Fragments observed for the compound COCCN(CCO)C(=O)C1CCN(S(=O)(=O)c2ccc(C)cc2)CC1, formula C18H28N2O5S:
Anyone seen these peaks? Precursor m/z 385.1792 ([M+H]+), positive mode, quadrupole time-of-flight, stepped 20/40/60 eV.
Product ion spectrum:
INTENSE (over 30%): [91.0545, 120.1024, 155.0167, 184.0434, 238.0903, 266.0853, 353.1541, 385.1794]
MODERATE (5 to 30%): [88.0758, 102.0917, 310.1110, 367.1697]
Ion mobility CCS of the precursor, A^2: 188.9
